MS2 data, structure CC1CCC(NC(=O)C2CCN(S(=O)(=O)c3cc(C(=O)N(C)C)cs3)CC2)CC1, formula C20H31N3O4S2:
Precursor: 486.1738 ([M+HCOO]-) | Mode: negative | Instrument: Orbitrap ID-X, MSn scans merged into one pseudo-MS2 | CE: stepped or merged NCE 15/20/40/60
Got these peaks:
44.998 999
77.965 272
82.996 57
154.033 400
217.995 93
233.006 386
440.170 132
486.177 138
